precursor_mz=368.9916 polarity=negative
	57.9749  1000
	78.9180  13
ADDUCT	[M-H]-
FORMULA	C14H15BrN2O3S
SMILES	CCOC(=O)C1C2NC(=S)NC1(C)Oc1ccc(Br)cc12
INSTRUMENT	Orbitrap ID-X
COLLISION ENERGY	stepped or merged NCE 15/20/60
